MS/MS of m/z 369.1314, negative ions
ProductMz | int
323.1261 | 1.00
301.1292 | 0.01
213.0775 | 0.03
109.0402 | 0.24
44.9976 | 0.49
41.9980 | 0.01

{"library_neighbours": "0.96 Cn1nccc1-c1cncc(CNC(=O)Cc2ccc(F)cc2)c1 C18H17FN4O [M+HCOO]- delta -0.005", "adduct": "[M+HCOO]-", "neutral_mass": "324.1335", "candidate_formulas": "C16H16N6O2 (-0.9 ppm), C11H17ClN10 (+1.8 ppm), C21H21FS (-4.9 ppm); 25 CHNOPSFCl formulas within 5 ppm", "formula": "C16H16N6O2", "precursor_ion": "C17H17N6O4-", "neutral_losses": "CH2O2 (formic acid from the adduct) to 323.1261", "rdbe": "12", "groups": "amide; pyridine; pyrazole", "smiles": "Cn1nccc1-c1cncc(CNC(=O)Cn2ncccc2=O)c1", "instrument": "Orbitrap ID-X", "collision_energy": "15% (normalized)"}
